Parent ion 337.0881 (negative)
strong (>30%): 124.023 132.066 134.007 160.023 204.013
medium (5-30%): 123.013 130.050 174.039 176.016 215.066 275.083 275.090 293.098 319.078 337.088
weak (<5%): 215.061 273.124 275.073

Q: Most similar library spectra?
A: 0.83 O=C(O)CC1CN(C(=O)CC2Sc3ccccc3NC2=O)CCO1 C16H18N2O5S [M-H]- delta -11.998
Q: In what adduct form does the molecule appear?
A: [M-H]-
Q: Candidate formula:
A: C15H18N2O5S
Q: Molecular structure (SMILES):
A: N1C(=O)C(CC(=O)N(CCOC)CC(=O)O)Sc2ccccc21
Q: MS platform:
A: Bruker timsTOF Pro 2
Q: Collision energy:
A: stepped 20/40/60 eV
Q: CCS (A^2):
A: 180.5
